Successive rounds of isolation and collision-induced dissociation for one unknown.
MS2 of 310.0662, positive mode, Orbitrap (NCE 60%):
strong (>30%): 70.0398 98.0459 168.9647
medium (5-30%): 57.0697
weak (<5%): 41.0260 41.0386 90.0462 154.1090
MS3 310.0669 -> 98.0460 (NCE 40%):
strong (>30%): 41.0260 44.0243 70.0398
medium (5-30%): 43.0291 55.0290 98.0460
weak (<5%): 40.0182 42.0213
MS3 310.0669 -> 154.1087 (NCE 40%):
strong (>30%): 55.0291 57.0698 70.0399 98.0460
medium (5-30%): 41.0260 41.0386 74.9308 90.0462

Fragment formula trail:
C12H17BrN5+ -(C10H13Br)-> C2H4N5+
C12H17BrN5+ -(C6H5Br)-> C6H12N5+
Q: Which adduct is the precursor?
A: [M+H]+
Q: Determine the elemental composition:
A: C12H16BrN5
Q: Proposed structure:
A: CCCCn1nnc(NCc2ccc(Br)cc2)n1
